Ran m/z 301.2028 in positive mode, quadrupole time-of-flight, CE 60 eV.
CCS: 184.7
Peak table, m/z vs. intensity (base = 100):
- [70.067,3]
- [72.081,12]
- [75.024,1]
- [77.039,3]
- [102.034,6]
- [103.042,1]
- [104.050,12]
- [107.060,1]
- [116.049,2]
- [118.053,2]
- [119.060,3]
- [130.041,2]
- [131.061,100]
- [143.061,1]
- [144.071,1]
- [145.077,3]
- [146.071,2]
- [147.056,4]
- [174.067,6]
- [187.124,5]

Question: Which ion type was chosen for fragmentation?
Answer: [M+H]+
Question: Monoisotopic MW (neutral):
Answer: 300.1950
Question: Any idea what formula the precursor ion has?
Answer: C17H25N4O+
Question: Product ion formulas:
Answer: 174.067 C9H8N3O+; 147.056 C8H7N2O+; 145.077 C9H9N2+; 119.060 C7H7N2+; 104.050 C7H6N+; 102.034 C7H4N+; 72.081 C4H10N+
Question: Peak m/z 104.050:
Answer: C7H6N+
Question: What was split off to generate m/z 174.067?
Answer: C8H17N
Question: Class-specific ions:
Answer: 77.039 = phenyl
Question: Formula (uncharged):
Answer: C17H24N4O
Question: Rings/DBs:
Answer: 8
Question: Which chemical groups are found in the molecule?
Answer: tertiary amine; aniline nitrogen; benzene ring; piperidine
Question: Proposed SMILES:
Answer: CC(c1nc(-c2ccc(N3CCCCC3)cc2)no1)N(C)C
